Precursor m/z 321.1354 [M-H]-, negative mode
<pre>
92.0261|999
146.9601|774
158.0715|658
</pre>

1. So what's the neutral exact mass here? 322.1430
2. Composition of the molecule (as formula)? C18H18N4O2
3. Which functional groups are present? amide; methoxy; benzene ring; pyridine; pyrazole
4. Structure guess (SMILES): COc1ccc(C(=O)NCc2cncc(-c3cnn(C)c3)c2)cc1
5. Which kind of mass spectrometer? Orbitrap ID-X
6. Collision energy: NCE 60%
